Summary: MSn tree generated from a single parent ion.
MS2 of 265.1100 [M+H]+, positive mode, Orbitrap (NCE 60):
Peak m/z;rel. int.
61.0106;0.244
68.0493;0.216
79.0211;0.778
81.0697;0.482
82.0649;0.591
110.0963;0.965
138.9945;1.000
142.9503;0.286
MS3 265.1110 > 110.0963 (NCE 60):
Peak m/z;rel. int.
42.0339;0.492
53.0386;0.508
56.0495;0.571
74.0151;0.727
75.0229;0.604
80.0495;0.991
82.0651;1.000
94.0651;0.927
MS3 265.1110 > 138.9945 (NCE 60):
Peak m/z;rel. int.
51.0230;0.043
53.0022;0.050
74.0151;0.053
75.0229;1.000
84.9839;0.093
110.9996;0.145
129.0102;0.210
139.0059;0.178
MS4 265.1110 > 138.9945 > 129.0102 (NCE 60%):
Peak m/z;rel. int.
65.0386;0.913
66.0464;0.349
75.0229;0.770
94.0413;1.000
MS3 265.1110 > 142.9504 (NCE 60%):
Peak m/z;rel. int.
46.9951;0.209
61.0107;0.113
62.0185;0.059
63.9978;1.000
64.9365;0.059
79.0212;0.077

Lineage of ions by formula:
C14H18ClN2O+ -(C7H6ClNO)-> C7H12N+
C14H18ClN2O+ -(C7H14N2)-> C7H4ClO+
- Formula: C14H17ClN2O
- Canonical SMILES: Clc1ccc(C(=O)NC2CN3CCC2CC3)cc1
